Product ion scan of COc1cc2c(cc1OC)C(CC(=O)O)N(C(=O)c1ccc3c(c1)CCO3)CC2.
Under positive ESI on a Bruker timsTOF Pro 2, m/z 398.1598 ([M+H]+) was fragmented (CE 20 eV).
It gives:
ProductMz	147.0450	192.1029	216.1028	234.1134	338.1396	380.1503	398.1606
rel_int	1.00	0.07	0.08	0.05	0.22	0.05	0.08
ion	C9H7O2+	C11H14NO2+	C13H14NO2+	C13H16NO3+	C20H20NO4+	C22H22NO5+	C22H24NO6+
Collision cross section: 198.8
